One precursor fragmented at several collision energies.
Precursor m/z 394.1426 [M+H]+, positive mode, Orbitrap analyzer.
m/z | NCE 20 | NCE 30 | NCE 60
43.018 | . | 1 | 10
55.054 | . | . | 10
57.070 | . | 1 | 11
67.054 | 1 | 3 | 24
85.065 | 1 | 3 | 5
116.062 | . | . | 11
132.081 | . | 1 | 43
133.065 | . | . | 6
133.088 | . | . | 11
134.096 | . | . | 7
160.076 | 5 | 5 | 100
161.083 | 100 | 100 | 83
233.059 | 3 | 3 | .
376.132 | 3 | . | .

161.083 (C10H11NO+) is most intense at low collision energy but is overtaken by 160.076 (C10H10NO+) at high collision energy.
Neutral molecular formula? C18H23N3O5S. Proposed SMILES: c1ccc(CCC(=O)O)cc1N(C)S(=O)(=O)c1cnn(C2CCOCC2)c1.
